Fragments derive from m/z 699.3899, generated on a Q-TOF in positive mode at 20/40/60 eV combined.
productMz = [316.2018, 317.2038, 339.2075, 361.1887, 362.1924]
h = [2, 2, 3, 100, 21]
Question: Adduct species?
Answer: [2M+Na]+
Question: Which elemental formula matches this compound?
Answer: C21H26N2O2
Question: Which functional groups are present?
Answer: amide; benzene ring; pyridine
Question: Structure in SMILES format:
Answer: c1ccc2cc(CC(=O)NC3CCCCC34CCCC4)[nH]c(=O)c2c1
Question: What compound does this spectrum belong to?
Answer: 2-(1-oxo-1,2-dihydroisoquinolin-3-yl)-N-{spiro[4.5]decan-6-yl}acetamide
